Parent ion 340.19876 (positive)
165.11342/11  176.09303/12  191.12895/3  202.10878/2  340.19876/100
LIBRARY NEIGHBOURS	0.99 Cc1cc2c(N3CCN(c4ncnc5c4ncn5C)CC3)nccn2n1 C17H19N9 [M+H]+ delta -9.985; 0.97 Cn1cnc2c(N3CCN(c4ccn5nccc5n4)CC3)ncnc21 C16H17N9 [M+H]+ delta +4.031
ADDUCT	[M+H]+
NEUTRAL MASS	339.1920
CANDIDATE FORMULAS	C16H21N9 (-1.5 ppm), C14H30ClN3O4 (-2.9 ppm), C13H27F2N5OS (+3.1 ppm); 13 CHNOPSFCl formulas within 5 ppm
FORMULA	C16H21N9
RDBE	11
SMILES	CN(C)c1cc(N2CCN(c3ncnc4c3cnn4C)CC2)ncn1
NAME	N,N-dimethyl-6-(4-{1-methyl-1H-pyrazolo[3,4-d]pyrimidin-4-yl}piperazin-1-yl)pyrimidin-4-amine
INSTRUMENT	Orbitrap ID-X
COLLISION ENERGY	NCE 20%
